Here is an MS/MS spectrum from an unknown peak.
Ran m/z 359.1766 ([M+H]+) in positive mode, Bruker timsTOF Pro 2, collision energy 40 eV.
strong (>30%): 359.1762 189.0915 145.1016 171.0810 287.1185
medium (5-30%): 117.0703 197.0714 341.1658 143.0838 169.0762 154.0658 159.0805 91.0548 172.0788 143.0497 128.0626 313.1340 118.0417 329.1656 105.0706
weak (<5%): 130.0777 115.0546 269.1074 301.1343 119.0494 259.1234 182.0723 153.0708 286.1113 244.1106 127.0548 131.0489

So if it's [M+H]+, the molecule itself is 359.1766 - 1.0073 = 358.1693 Da.
Q: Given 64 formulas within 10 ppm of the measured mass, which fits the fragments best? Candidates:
C23H22N2O2 +3.3 ppm, 92%
C13H20F2N8O2 +4.5 ppm, 82%
C18H23ClN6 +5.7 ppm, 84%
The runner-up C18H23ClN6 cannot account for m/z 341.1658, which C23H22N2O2 explains as C23H21N2O+.
Best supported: C23H22N2O2, mass error +3.3 ppm, RDBE 14.
Consistent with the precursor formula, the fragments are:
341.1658 C23H21N2O+, loss of water (H2O)
287.1185 C19H15N2O+, loss of C4H8O
197.0714 C12H9N2O+, loss of C11H14O
189.0915 C12H13O2+, loss of C11H10N2
171.0810 C12H11O+, loss of C11H12N2O
169.0762 C11H9N2+, loss of C12H14O2
154.0658 C11H8N+, loss of C12H15NO2
145.1016 C11H13+, loss of C12H10N2O2
117.0703 C9H9+, loss of C14H14N2O2
Portions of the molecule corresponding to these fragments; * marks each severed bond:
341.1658 *CCCC(C*)c1cccc(C(=O)Nc2cccc(-c3ccncc3)c2)c1
287.1185 *C(*)c1cccc(C(=O)Nc2cccc(-c3ccncc3)c2)c1
197.0714 *C(=O)Nc1cccc(-c2ccncc2)c1
189.0915 *C(=O)c1cccc(C2CCCOC2)c1
The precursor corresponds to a C23H22N2O2 species with structure O=C(Nc1cccc(-c2ccncc2)c1)c1cccc(C2CCCOC2)c1.
